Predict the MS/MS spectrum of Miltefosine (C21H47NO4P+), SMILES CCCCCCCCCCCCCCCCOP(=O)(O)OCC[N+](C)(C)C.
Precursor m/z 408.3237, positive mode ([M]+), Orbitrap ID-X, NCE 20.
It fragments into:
(408.323, 100); (125.000, 16); (184.073, 15); (86.096, 14);
(60.081, 5)
